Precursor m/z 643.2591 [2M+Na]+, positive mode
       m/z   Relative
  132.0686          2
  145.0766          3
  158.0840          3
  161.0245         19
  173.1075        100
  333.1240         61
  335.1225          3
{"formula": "C15H22N2O3S", "name": "1-cyclopropyl-4-(2-methoxypropanesulfonyl)-1,2,3,4-tetrahydroquinoxaline", "smiles": "COC(C)CS(=O)(=O)N1CCN(C2CC2)c2ccccc21", "instrument": "Bruker timsTOF Pro 2", "collision_energy": "20/40/60 eV combined", "ccs": "247.8"}
